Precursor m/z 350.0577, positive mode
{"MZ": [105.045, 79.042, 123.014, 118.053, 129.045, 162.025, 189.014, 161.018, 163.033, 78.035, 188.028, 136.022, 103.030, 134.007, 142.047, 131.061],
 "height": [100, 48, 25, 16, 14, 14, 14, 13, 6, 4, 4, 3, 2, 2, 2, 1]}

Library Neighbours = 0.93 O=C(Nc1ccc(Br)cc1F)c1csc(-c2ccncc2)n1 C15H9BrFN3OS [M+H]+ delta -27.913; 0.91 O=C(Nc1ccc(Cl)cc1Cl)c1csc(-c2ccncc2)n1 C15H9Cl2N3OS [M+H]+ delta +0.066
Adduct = [M+H]+
Neutral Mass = 349.0497
Formula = C16H10F3N3OS
Precursor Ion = C16H11F3N3OS+
Fragments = 163.033 C8H7N2S+
Smiles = O=C(Nc1ccc(C(F)(F)F)cc1)c1csc(-c2ccncc2)n1
Instrument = Bruker timsTOF Pro 2
Collision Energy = 60 eV
Ccs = 189.1
